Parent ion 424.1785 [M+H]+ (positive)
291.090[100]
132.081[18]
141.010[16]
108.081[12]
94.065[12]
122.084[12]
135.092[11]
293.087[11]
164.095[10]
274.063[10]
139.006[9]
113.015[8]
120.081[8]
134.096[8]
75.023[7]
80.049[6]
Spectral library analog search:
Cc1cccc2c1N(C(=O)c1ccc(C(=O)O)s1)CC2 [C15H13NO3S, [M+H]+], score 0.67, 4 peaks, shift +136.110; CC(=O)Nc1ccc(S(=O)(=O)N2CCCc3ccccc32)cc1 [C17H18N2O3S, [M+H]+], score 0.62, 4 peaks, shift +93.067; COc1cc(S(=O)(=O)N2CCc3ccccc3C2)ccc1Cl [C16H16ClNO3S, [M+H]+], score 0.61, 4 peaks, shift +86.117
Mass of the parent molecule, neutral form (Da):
423.1714
Formula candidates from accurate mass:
C24H26ClN3O2 (-0.3 ppm), C13H32F2N5O2PS2 (+2.2 ppm), C19H29ClF3N3S (-2.5 ppm); 72 CHNOPSFCl formulas within 5 ppm
Anyone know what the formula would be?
C24H26ClN3O2
MS2 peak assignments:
291.090 C15H16ClN2O2+, 141.010 C7H6ClO+, 132.081 C9H10N+
Proposed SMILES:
Cn1cccc1C(CNC(=O)COc1ccc(Cl)cc1)N1CCc2ccccc2C1
Instrument:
Orbitrap ID-X, MSn scans merged into one pseudo-MS2
Energy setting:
merged NCE 15/20/40/60
